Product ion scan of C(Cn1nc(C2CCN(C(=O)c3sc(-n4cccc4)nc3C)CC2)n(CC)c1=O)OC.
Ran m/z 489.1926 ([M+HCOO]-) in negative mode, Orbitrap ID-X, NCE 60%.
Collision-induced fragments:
149.0165 (62)
148.0089 (100)
57.9750 (45)
44.9975 (56)
